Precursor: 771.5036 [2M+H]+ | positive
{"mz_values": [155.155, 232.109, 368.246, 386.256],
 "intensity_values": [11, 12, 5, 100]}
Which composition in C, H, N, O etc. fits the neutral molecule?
C21H31N5O2
Key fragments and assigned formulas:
386.256 C21H32N5O2+; 232.109 C12H14N3O2+; 155.155 C9H19N2+
Top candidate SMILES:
Cn1nc(C)c2c(C)c(CCC(=O)N3CCC(CN4CCCC4)C3)c(=O)[nH]c21
MS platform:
Bruker timsTOF Pro 2
Which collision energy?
40 eV
CCS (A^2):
265.0
